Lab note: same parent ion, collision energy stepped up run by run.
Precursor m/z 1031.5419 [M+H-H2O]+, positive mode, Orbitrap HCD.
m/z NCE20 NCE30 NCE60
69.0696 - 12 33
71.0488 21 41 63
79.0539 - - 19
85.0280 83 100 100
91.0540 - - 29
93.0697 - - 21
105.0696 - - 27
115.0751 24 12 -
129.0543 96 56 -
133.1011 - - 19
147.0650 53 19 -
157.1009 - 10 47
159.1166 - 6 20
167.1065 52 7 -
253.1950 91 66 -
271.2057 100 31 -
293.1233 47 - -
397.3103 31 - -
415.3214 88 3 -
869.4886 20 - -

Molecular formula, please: C51H84O22
Which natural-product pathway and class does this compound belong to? Terpenoids / Steroids
2D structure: CC(CCC1(O)OC2CC3C4CC=C5CC(OC6OC(CO)C(OC7OC(C)C(O)C(O)C7O)C(O)C6OC6OC(C)C(O)C(O)C6O)CCC5(C)C4CCC3(C)C2C1C)COC1OC(CO)C(O)C(O)C1O
Name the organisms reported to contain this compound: Tribulus terrestris, Trigonella foenum-graecum, Asparagus officinalis, among others
